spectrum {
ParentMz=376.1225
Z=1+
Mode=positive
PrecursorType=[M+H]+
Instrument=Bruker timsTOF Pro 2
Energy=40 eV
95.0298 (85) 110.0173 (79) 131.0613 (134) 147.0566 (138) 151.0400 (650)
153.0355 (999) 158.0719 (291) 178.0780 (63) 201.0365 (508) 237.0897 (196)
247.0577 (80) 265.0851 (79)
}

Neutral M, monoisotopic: 375.1143
Major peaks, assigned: 201.0365 C9H7F2O3+, 151.0400 C8H7O3+
Neutral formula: C17H15F2N5O3
Predicted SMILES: COc1ccc(C(=O)Nc2cc(-n3cnnn3)ccc2C)c(OC(F)F)c1
